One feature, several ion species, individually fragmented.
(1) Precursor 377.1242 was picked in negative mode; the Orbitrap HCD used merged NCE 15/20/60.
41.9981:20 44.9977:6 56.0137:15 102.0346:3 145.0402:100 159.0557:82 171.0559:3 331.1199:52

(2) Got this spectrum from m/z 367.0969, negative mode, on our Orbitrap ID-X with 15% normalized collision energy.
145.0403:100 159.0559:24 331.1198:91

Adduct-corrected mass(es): 332.1260 from 377.1242 as [M+HCOO]-; 332.1275 from 367.0969 as [M+Cl]-.
Suggest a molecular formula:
C19H16N4O2
For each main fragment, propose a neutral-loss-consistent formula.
from the [M+Cl]- precursor, 331.1198 C19H15N4O2-, 159.0559 C9H7N2O-, 145.0403 C8H5N2O-
Deduced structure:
c1cccc(-c2noc(CC(C)NC(=O)c3cccc(C#N)c3)n2)c1
